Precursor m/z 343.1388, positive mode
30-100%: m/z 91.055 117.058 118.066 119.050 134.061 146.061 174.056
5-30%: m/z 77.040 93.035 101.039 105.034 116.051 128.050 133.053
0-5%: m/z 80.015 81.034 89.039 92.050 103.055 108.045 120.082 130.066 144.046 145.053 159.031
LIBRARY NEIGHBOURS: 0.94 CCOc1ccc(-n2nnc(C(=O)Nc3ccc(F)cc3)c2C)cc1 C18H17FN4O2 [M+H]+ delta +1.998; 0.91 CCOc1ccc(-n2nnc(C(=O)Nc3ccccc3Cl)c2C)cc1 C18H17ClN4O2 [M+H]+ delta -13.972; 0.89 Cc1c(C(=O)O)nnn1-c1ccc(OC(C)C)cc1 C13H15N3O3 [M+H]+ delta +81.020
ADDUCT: [M+H]+
FORMULA: C15H17F3N4O2
RDBE: 8
SMILES: Cc1c(C(=O)NCC(F)(F)F)nnn1-c1ccc(OC(C)C)cc1
NAME: 5-methyl-1-[4-(propan-2-yloxy)phenyl]-N-(2,2,2-trifluoroethyl)-1H-1,2,3-triazole-4-carboxamide
INSTRUMENT: Bruker timsTOF Pro 2
COLLISION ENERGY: 60 eV
CCS: 184.2
